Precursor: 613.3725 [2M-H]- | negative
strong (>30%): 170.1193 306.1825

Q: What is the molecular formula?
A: C16H25N3O3
Q: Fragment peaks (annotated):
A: 306.1825 C16H24N3O3-; 170.1193 C9H16NO2-
Q: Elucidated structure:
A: Cc1n[nH]c(C)c1CC(=O)NC(CC1CCCCC1)C(=O)O
Q: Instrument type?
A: Bruker timsTOF Pro 2
Q: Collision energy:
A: 40 eV
Q: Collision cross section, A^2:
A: 247.4
